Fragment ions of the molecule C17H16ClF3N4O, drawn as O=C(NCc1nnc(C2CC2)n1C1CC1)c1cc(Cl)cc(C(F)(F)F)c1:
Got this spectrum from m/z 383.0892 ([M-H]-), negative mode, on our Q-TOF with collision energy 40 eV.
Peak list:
81.0457 (16%) 163.0618 (7%) 178.9882 (100%) 203.0939 (14%) 221.9941 (29%) 262.0243 (5%) 343.0582 (10%) 383.0896 (6%)
Ion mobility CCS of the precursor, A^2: 188.6
